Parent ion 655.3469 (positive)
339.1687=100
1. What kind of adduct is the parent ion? [2M+Na]+
2. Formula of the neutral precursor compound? C18H24N2O3
3. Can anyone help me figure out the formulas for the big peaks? 339.1687 C18H24N2NaO3+
4. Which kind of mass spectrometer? Bruker timsTOF Pro 2
5. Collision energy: 20 eV
6. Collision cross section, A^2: 266.4
